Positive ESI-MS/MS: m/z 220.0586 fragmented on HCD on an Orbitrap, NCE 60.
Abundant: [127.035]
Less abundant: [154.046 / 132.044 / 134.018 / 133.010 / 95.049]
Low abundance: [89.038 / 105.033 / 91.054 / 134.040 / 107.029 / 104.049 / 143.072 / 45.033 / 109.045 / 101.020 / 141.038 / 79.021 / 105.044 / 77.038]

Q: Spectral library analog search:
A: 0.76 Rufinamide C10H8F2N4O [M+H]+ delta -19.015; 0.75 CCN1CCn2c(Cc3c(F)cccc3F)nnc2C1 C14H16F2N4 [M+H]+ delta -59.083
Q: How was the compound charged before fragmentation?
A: [M+H]+
Q: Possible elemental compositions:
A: C12H10FNS (-2.2 ppm), C6H9F4NO3 (-2.4 ppm), C9H8F3NO2 (+2.8 ppm), C7H5N7O2 (+3.9 ppm), C6H10ClN5O2 (-4.5 ppm)
Q: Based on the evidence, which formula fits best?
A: C9H8F3NO2
Q: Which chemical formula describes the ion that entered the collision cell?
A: C9H9F3NO2+
